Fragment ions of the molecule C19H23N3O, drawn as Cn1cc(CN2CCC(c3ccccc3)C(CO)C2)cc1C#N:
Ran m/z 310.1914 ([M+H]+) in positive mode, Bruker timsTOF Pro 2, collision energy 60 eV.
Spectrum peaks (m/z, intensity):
65.0392 ... 5.2% <C5H5+>
78.0340 ... 7.0% <C5H4N+>
92.0499 ... 23.5% <C6H6N+>
93.0477 ... 5.6%
103.0294 ... 7.7% <C6H3N2+>
118.0525 ... 5.6% <C7H6N2+>
119.0607 ... 100.0% <C7H7N2+>
CCS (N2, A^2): 181.6
